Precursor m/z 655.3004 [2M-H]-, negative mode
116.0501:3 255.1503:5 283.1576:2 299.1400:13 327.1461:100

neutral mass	328.1535
formula	C17H20N4O3
precursor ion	C34H39N8O6-
fragments	327.1461 C17H19N4O3-; 116.0501 C8H6N-
rdbe	10
smiles	O=C(O)CCC1CCCN(C(=O)c2ccc(-n3ccnn3)cc2)C1
instrument	Bruker timsTOF Pro 2
collision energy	stepped 20/40/60 eV
ccs	245.7
